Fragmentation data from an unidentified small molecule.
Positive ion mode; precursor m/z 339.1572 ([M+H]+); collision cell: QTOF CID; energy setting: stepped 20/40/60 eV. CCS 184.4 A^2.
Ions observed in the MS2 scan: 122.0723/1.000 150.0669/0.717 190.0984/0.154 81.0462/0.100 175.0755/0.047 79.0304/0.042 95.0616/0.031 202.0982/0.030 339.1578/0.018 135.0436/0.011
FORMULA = C17H18N6O2
SMILES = COc1ccccc1-c1cc(NC(=O)CN(C)c2cnccn2)[nH]n1
